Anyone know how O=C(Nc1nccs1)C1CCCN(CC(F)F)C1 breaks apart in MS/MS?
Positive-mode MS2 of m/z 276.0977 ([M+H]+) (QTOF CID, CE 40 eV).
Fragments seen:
- MAJOR (>30%): 148.094
- MODERATE (5-30%): 101.018, 108.063, 120.063, 176.089
- MINOR (<5%): 92.031, 94.047, 156.083
